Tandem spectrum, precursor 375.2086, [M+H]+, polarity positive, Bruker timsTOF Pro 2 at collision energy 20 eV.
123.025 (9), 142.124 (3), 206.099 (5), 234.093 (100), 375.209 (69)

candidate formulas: C12H30N4O9 (+0.1 ppm), C21H27FN2O3 (+2.0 ppm), C20H32ClFO3 (-2.9 ppm); 62 CHNOPSFCl formulas within 10 ppm
formula: C21H27FN2O3
rdbe: 9
groups: amide, benzene ring, piperidine, morpholine, aryl fluoride
smiles: O=C(c1ccc(F)cc1)N1CCCC(C(=O)N2CCOC3CCCCC32)C1
